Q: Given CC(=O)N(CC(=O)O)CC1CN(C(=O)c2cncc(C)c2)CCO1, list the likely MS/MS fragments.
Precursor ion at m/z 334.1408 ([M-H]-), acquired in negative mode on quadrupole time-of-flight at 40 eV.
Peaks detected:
Strong: 92.0508 [C6H6N-], 179.0828 [C9H11N2O2-], 292.1313 [C14H18N3O4-], 136.0401 [C7H6NO2-], 72.0461 [C3H6NO-]
Medium: 177.0673 [C9H9N2O2-], 149.0714 [C8H9N2O-], 86.0254 [C3H4NO2-], 161.0714 [C9H9N2O-], 193.0621 [C9H9N2O3-], 86.0622 [C4H8NO-], 148.0644 [C8H8N2O-]
Weak: 74.0249 [C2H4NO2-], 135.0561 [C7H7N2O-], 197.0939 [C9H13N2O3-]
